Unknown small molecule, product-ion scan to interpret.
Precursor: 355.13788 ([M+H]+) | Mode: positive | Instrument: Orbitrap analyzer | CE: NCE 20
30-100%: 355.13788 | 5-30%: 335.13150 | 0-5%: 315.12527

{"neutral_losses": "FH (hydrogen fluoride) to 335.13150", "formula": "C16H17F3N4O2", "smiles": "COc1ccc(Nc2ncc(C(F)(F)F)c(NC3CC3)n2)cc1OC"}
